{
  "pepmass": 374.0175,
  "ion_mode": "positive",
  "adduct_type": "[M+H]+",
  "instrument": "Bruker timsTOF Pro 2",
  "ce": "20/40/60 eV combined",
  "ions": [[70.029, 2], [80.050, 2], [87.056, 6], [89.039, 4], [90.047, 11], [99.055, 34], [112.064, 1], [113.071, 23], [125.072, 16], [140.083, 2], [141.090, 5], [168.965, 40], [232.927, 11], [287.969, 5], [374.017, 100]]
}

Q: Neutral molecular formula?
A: C13H16BrN3O3S
Q: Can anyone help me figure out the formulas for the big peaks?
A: 287.969 C10H11BrNO2S+, 232.927 C7H6BrO2S+, 168.965 C7H6Br+, 125.072 C6H9N2O+, 113.071 C5H9N2O+, 99.055 C4H7N2O+, 90.047 C7H6+, 87.056 C3H7N2O+
Q: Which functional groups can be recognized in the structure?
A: sulfonamide, urea, benzene ring, aryl bromide
Q: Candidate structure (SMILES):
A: Cc1cccc(S(=O)(=O)N2CC(N3CCNC3=O)C2)c1Br
